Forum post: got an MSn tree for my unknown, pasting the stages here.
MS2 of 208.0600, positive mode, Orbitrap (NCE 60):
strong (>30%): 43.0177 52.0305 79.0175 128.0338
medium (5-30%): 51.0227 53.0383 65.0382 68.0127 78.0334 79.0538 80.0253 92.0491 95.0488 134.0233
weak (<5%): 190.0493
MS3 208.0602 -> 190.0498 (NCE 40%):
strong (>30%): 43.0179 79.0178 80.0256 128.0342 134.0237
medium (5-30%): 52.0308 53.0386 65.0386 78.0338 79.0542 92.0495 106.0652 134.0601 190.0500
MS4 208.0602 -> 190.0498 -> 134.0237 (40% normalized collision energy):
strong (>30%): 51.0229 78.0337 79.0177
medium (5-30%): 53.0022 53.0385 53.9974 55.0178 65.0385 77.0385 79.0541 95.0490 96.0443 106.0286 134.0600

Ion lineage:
C10H10NO4+ -(H2O)-> C10H8NO3+ -(C3H4O)-> C7H4NO2+
{"adduct": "[M+H]+", "formula": "C10H9NO4", "smiles": "Cc1cc(-c2oc(C)cc2C(=O)O)no1"}
